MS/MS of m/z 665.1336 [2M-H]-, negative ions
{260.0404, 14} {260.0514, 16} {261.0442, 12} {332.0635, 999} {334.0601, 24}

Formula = C13H19NO5S2
Rdbe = 5
Instrument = Bruker timsTOF Pro 2
Collision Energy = 20 eV
Ccs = 243.7
